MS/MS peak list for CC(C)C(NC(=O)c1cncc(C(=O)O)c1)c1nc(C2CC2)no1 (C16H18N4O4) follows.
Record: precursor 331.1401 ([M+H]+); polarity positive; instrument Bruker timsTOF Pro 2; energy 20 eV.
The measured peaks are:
122.097; 5 / 150.019; 44 C7H4NO3+ / 150.079; 4 C8H10N2O+ / 165.103; 22 C9H13N2O+ / 221.093; 100 C11H13N2O3+ / 331.141; 75 C16H19N4O4+
